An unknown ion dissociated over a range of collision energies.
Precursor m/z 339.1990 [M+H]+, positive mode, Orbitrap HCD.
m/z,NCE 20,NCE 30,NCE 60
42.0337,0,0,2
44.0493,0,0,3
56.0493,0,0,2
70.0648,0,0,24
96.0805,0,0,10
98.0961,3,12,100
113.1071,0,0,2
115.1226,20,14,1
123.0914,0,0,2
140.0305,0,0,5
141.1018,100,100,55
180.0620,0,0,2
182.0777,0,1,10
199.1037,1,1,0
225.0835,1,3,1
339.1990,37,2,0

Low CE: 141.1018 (C7H13N2O+) most intense. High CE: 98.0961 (C6H12N+) most intense.
1. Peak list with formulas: 182.0777 C10H10F2N+; 141.1018 C7H13N2O+; 115.1226 C6H15N2+; 98.0961 C6H12N+; 70.0648 C4H8N+
2. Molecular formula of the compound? C17H24F2N4O
3. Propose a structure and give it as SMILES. CN1CCCC1CNC(=O)NC1CCN(c2ccc(F)cc2F)C1
